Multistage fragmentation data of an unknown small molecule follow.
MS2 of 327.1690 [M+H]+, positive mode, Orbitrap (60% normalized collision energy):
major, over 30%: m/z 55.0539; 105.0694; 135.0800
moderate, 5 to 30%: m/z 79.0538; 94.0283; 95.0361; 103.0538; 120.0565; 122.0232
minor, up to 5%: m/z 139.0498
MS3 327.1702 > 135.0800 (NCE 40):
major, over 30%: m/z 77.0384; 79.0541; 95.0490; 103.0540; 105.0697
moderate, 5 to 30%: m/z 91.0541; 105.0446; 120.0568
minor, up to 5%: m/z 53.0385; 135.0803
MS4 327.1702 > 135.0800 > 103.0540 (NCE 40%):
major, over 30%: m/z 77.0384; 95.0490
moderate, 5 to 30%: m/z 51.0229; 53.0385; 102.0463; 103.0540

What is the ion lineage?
C19H23N2O3+ -(C10H12N2O2)-> C9H11O+ -(CH4O)-> C8H7+
Q: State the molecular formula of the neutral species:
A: C19H22N2O3
Q: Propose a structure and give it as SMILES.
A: COc1ccccc1CCNC(=O)c1ccnc(OCC2CC2)c1
